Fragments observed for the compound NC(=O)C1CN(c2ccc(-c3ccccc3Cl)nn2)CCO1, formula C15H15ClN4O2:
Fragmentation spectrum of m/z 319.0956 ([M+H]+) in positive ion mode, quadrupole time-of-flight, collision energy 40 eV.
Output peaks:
peak_mz	abundance
149.0157	37
156.0675	22
189.0220	85
191.0372	87
205.0526	43
206.0474	21
218.0487	477
230.0484	157
232.0638	231
244.0645	77
246.0437	308
246.0809	48
274.0747	1000
CCS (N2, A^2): 170.8
